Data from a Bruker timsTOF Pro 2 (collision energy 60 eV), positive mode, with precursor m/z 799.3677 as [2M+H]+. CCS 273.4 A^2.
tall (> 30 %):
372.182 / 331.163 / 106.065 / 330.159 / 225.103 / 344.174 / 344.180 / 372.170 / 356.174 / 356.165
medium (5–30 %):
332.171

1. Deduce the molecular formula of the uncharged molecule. C22H21N7O
2. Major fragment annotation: 330.159 C21H20N3O+; 225.103 C14H13N2O+; 106.065 C7H8N+
3. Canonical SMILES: n1cc2n(c1-c1ccccc1)CCC(C(=O)Nc1ccc(Cc3nnn[nH]3)cc1)C2
